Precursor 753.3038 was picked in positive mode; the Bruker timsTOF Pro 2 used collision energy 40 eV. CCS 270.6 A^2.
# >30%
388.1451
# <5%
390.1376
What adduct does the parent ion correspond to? [2M+Na]+. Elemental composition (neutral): C21H23N3OS. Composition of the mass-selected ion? C42H46N6NaO2S2+. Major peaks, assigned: 388.1451 C21H23N3NaOS+.
